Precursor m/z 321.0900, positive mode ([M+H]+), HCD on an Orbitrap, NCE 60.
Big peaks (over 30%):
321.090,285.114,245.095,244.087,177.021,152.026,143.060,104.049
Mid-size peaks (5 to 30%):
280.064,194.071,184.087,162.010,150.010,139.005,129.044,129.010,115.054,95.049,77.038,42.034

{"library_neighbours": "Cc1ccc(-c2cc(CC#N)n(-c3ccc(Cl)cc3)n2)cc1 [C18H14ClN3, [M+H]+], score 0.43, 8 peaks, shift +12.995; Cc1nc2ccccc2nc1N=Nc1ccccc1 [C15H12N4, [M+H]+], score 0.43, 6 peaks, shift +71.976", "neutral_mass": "320.0829", "formula": "C18H13ClN4", "diagnostic_ions": "77.038 = phenyl", "smiles": "Cc1nnc(-c2ccc(Cl)cc2)c2cn(-c3ccccc3)nc12"}
